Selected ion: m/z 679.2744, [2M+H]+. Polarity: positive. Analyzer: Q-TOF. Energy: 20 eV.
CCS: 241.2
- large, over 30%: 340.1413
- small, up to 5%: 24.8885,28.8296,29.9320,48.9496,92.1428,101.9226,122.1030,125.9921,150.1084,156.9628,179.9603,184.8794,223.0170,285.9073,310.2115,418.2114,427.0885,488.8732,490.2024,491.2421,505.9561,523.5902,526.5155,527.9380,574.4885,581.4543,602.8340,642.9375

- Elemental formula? C17H17N5O3
- Rings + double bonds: 12
- Give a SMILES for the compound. Cc1nnc(COC2CN(C(=O)c3c[nH]nc3-c3ccccc3)C2)o1
